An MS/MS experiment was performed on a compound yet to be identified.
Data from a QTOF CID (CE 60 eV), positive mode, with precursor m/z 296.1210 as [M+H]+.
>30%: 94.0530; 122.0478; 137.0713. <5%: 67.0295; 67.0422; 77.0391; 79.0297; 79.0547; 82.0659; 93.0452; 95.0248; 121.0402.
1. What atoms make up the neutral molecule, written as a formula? C14H15F2N3O2
2. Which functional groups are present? amide, methoxy, benzene ring, pyrazole, aryl fluoride
3. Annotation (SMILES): COc1c(F)cc(NC(=O)c2cc(C(C)C)[nH]n2)cc1F
